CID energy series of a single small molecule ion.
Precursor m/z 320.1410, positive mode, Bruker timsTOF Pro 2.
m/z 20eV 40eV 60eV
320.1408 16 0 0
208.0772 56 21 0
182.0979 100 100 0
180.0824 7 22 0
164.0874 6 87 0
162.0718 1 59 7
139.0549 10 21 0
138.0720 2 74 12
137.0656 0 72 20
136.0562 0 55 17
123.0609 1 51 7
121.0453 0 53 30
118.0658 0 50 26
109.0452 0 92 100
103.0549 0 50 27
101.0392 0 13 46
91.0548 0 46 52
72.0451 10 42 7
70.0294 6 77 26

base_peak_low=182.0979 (C10H13FNO+); base_peak_high=109.0452 (C7H6F+)
- Which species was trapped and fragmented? [M+H]+
- Key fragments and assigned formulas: 208.0772 C11H11FNO2+, 182.0979 C10H13FNO+, 180.0824 C10H11FNO+, 164.0874 C10H11FN+, 162.0718 C10H9FN+, 139.0549 C8H8FO+, 138.0720 C8H9FN+, 137.0656 C8H8FN+
- Proposed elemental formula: C16H18FN3O3
- Canonical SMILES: Cc1noc(C)c1NC(=O)N1CCOC(c2ccccc2F)C1
